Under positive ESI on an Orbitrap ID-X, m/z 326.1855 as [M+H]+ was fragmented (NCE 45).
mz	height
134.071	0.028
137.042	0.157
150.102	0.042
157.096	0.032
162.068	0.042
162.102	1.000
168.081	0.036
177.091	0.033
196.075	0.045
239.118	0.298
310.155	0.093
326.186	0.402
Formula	C19H23N3O2
Rdbe	10
Groups	methoxy, benzene ring, pyrimidine
Smiles	COc1cc2c(cc1OC)CN(c1ncnc3c1CCCC3)CC2
